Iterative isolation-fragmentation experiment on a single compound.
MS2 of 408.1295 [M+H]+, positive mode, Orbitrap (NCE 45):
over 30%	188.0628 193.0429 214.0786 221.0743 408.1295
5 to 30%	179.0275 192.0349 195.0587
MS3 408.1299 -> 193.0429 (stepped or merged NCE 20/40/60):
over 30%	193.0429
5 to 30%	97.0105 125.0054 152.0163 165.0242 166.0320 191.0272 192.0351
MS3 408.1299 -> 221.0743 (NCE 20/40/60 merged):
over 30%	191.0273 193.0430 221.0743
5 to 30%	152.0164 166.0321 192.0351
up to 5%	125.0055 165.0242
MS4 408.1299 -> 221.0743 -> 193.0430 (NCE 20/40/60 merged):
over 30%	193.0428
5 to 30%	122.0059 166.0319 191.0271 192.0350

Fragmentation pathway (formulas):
C18H20F2N5O2S+ -(C9H11F2N3O)-> C9H9N2OS+
C18H20F2N5O2S+ -(C7H7F2N3O)-> C11H13N2OS+ -(C2H4)-> C9H9N2OS+
{"formula": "C18H19F2N5O2S", "smiles": "CCOc1cccc2sc(N3CCN(c4nc(C(F)F)cc(=O)[nH]4)CC3)nc12"}
